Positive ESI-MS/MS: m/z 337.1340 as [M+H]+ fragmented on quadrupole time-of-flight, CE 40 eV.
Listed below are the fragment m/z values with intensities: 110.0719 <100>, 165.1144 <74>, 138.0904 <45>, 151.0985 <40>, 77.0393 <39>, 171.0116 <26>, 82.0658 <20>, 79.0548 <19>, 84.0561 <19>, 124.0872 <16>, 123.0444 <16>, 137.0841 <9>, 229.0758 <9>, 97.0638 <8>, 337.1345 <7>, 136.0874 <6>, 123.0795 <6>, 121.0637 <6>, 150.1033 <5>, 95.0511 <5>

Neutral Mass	336.1256
Diagnostic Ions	77.0393 = phenyl
Formula	C15H20N4O3S
Smiles	COc1ccccc1S(=O)(=O)N1CCC(c2n[nH]c(C)n2)CC1
